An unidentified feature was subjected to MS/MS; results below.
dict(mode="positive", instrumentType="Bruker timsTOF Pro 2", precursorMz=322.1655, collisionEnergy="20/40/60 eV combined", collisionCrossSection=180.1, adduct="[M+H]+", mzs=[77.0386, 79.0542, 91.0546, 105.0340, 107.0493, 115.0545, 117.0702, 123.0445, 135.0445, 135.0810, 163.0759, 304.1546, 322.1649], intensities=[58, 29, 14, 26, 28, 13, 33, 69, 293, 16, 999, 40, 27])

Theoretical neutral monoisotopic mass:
321.1576
Q: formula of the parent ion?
C17H24NO5+
Can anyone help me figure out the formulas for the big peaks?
304.1546 C17H22NO4+; 163.0759 C10H11O2+; 135.0445 C8H7O2+; 123.0445 C7H7O2+; 117.0702 C9H9+; 77.0386 C6H5+
Composition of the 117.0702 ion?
C9H9+
What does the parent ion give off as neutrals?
H2O (water) to 304.1546
Peaks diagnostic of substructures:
107.0493 = hydroxybenzyl, 77.0386 = phenyl
Formula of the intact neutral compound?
C17H23NO5
What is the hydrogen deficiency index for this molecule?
7
Which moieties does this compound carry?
carboxylic acid, amide, benzene ring
Give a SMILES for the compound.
CC(C)(CC(=O)O)CC(=O)NCc1ccc2c(c1)OCCCO2
